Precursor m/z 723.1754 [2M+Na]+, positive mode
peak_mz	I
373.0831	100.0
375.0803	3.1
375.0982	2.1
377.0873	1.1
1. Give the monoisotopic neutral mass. 350.0936
2. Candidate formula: C16H18N2O5S
3. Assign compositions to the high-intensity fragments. 373.0831 C16H18N2NaO5S+
4. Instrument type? Bruker timsTOF Pro 2
5. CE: 20/40/60 eV combined
6. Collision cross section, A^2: 243.9
